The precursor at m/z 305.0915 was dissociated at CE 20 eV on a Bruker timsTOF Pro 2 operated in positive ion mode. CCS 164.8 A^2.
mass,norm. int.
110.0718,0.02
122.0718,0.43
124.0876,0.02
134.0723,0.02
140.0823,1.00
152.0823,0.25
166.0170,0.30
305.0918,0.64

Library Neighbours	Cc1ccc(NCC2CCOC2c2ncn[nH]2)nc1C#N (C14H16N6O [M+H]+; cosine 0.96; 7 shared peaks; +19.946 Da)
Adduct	[M+H]+
Neutral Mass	304.0839
Formula	C13H13ClN6O
Fragments	166.0170 C7H5ClN3+; 140.0823 C6H10N3O+; 122.0718 C6H8N3+
Groups	nitrile, pyridine, aryl chloride
Smiles	N#Cc1nc(NCC2CCOC2c2ncn[nH]2)ccc1Cl
